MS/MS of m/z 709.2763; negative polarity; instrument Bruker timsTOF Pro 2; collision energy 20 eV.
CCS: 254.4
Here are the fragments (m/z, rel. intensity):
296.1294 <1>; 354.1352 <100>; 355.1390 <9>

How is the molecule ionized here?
[2M-H]-
State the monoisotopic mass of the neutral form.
355.1420
Formula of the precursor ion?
C40H41N2O10-
What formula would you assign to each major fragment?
354.1352 C20H20NO5-
m/z 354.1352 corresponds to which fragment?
C20H20NO5-
Chemical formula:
C20H21NO5
RDBE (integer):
11
Functional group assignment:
carboxylic acid; amide; benzene ring
Proposed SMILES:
O1CCCc2cc(CC(=O)N(C)c3ccc(OCC(=O)O)cc3)ccc21
